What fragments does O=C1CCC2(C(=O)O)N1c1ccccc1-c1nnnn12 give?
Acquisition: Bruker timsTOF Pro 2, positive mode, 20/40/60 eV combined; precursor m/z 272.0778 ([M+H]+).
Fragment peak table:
172.088, 100 / 155.061, 32 / 200.084, 28 / 170.072, 26 / 130.066, 25 "C9H8N+"
133.064, 18 / 102.034, 15 "C7H4N+" / 129.047, 14 / 132.069, 14 / 171.078, 13
157.073, 13 / 145.076, 11 / 272.079, 11 "C12H10N5O3+" / 228.089, 10 "C11H10N5O+"
CCS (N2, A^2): 154.3
